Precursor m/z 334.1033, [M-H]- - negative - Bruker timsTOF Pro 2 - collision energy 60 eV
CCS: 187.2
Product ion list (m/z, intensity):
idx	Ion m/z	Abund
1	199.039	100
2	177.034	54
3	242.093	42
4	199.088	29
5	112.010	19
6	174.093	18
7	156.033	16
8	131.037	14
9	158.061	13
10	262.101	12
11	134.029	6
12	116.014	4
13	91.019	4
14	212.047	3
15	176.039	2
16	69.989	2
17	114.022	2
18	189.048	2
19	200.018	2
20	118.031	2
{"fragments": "199.088 C12H11N2O-; 174.093 C11H12NO-; 158.061 C10H8NO-; 131.037 C8H5NO-; 116.014 C7H2NO-; 112.010 C4H4N2S-", "formula": "C16H18FN3O2S", "smiles": "Cc1csc(NC(=O)c2ccc(NC(=O)CC(C)C)c(F)c2)n1"}
